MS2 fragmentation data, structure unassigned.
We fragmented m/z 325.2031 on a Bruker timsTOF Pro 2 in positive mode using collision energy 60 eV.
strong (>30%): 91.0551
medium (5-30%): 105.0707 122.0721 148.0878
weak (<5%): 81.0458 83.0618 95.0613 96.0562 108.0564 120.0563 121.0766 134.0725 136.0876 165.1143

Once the [M+H]+ adduct is accounted for, M = 325.2031 - 1.0073 = 324.1958 Da.
The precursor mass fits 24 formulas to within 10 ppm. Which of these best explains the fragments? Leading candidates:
C16H25FN4O2 -1.0 ppm, 100%
C19H24N4O +2.5 ppm, 100%
C17H29N2O2P -2.6 ppm, 100%
C12H21FN10 +7.3 ppm, 100%
C19H24N4O and C12H21FN10 tie on the fragments. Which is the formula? C19H24N4O (+2.5 ppm, RDBE 10).
Product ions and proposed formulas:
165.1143 C8H13N4+, loss of C11H12O
148.0878 C8H10N3+, loss of C11H15NO
122.0721 C6H8N3+, loss of C13H17NO
91.0551 C7H7+, loss of C12H18N4O; benzyl/tropylium
83.0618 C4H7N2+, loss of C15H18N2O
Each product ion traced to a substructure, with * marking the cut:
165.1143 *N1CCN(c2cccnn2)CC1
148.0878 *CCN(CC*)c1cccnn1
91.0551 *C(*)c1ccccc1
83.0618 *N1CCN(*)CC1
Note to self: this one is CC(C)C(C(=O)N1CCN(c2cccnn2)CC1)c1ccccc1, C19H24N4O.
Be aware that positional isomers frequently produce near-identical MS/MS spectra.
